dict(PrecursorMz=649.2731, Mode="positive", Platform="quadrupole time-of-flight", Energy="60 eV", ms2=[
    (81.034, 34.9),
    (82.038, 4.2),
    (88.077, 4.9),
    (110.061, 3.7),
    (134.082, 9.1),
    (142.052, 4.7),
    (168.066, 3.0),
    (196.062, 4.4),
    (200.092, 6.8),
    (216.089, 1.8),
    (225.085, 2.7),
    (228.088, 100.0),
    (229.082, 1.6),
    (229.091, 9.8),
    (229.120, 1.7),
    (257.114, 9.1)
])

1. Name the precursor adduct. [2M+H]+
2. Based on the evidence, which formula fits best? C15H20N2O6
3. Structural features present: carboxylic acid; amide; lactam; methoxy; furan
4. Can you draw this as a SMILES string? COCCN(CC(=O)O)C(=O)C1CC(=O)N(Cc2ccco2)C1
